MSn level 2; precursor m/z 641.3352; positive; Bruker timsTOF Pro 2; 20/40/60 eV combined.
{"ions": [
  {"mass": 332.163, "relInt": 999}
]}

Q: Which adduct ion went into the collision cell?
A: [2M+Na]+
Q: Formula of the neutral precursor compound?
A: C20H23NO2
